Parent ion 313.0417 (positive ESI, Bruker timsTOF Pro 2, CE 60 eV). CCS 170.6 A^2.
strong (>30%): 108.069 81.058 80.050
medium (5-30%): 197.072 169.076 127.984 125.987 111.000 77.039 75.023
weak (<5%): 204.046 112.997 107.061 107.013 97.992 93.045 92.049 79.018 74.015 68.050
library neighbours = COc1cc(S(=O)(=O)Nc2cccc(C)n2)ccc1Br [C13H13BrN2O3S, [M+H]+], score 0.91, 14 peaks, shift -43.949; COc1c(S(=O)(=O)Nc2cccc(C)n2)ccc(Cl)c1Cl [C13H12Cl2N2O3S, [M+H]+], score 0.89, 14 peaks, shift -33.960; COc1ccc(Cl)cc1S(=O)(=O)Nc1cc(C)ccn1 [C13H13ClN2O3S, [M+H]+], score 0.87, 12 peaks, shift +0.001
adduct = [M+H]+
candidate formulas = C13H13ClN2O3S (+2.8 ppm), C9H6F2N8OS (-2.9 ppm), C11H9F5N2OS (-3.7 ppm); 94 CHNOPSFCl formulas within 10 ppm
formula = C13H13ClN2O3S
groups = methoxy, sulfonamide, benzene ring, pyridine, aryl chloride
smiles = COc1ccc(S(=O)(=O)Nc2cc(C)ccn2)cc1Cl
